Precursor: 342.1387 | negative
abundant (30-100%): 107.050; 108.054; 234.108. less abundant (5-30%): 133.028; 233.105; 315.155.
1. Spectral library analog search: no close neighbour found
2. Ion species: [M+Cl]-
3. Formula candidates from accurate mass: C16H22FN3O2 (-1.0 ppm), C18H26ClNO (-3.2 ppm), C11H25N5O3S (+4.8 ppm); 10 CHNOPSFCl formulas within 5 ppm
4. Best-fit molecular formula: C16H22FN3O2
5. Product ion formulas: 107.050 C7H7O-
6. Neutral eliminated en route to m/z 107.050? C9H15ClFN3O
7. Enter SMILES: O=C(Nc1ccccc1F)NC1CCN(C2CCOCC2)C1
8. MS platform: Orbitrap ID-X
9. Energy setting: 20% (normalized)
